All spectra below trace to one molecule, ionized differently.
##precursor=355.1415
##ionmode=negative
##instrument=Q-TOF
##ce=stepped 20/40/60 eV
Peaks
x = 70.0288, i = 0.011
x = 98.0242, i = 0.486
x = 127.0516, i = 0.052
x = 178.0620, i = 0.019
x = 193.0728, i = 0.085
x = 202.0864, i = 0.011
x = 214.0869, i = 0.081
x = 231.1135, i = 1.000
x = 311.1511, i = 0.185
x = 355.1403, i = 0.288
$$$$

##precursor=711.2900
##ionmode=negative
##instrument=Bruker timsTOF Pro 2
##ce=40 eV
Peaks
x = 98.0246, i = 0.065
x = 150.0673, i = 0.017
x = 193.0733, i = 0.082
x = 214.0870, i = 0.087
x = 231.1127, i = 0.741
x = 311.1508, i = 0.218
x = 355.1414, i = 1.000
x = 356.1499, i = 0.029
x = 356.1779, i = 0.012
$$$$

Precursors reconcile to 356.1488 from 355.1415 as [M-H]-; 356.1486 from 711.2900 as [2M-H]-.
Question: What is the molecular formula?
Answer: C18H20N4O4
Question: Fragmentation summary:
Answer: from the [2M-H]- precursor, 355.1414 C18H19N4O4-; 311.1508 C17H19N4O2-; 231.1127 C13H15N2O2-; 214.0870 C13H12NO2-; 193.0733 C8H9N4O2-
Question: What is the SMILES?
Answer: CC(c1ccccc1)N1CC(C(=O)Nc2ccn(CC(=O)O)n2)CC1=O
Question: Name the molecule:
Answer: 2-{3-[5-oxo-1-(1-phenylethyl)pyrrolidine-3-amido]-1H-pyrazol-1-yl}acetic acid
